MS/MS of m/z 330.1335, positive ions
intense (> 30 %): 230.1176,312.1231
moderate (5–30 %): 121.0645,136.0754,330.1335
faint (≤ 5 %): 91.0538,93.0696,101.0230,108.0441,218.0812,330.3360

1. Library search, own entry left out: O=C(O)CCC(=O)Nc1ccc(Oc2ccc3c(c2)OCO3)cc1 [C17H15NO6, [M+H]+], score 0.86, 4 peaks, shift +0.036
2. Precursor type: [M+H]+
3. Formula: C18H19NO5
4. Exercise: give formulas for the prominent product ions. 312.1231 C18H18NO4+, 230.1176 C14H16NO2+, 136.0754 C8H10NO+
5. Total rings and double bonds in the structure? 10
6. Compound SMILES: O=C(O)CCC(=O)Nc1ccc(OCCOc2ccccc2)cc1
7. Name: 4-oxo-4-[4-(2-phenoxyethoxy)anilino]butanoic acid
8. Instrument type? Orbitrap ID-X
9. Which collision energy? NCE 15
